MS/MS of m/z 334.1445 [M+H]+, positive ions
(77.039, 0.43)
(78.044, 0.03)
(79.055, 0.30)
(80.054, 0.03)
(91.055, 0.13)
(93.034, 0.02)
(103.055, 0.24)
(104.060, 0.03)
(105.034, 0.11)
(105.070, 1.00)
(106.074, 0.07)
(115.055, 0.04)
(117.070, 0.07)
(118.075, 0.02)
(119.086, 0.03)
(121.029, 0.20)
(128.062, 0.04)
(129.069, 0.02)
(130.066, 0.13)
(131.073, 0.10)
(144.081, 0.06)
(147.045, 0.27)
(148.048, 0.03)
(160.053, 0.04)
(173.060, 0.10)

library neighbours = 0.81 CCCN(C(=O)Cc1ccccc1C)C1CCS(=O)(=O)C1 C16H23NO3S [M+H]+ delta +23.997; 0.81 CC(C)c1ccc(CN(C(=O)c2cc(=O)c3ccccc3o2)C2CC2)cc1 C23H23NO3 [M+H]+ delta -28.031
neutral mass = 333.1365
candidate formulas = C21H19NO3 (+2.2 ppm), C15H21F2NO5 (-4.7 ppm), C10H25ClFN5O2S (-8.8 ppm); 54 CHNOPSFCl formulas within 10 ppm
formula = C21H19NO3
fragments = 147.045 C9H7O2+; 131.073 C9H9N+; 130.066 C9H8N+; 105.070 C8H9+; 103.055 C8H7+; 91.055 C7H7+; 79.055 C6H7+; 77.039 C6H5+
smiles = Cc1ccc(CN(C(=O)c2cc(=O)c3ccccc3o2)C2CC2)cc1
name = N-cyclopropyl-N-[(4-methylphenyl)methyl]-4-oxo-4H-chromene-2-carboxamide
instrument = Bruker timsTOF Pro 2
collision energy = 60 eV
ccs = 180.5
